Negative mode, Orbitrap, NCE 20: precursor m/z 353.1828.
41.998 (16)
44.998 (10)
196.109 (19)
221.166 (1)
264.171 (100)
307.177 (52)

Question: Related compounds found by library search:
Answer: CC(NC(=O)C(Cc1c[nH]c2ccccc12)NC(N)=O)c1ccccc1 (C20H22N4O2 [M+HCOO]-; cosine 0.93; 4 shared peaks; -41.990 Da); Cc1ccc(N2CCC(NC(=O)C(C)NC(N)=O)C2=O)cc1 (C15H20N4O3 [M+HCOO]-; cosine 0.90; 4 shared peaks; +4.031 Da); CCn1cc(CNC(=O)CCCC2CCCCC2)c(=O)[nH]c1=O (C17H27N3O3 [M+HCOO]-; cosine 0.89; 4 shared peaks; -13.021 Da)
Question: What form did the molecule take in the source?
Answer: [M+HCOO]-
Question: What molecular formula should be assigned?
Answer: C15H24N4O3
Question: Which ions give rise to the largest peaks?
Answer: 307.177 C15H23N4O3-, 196.109 C9H14N3O2-, 41.998 CNO-
Question: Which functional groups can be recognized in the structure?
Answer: urea; pyrimidine
Question: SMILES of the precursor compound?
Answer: CC(C)(C)n1cc(CNC(=O)NCC2CCC2)c(=O)[nH]c1=O
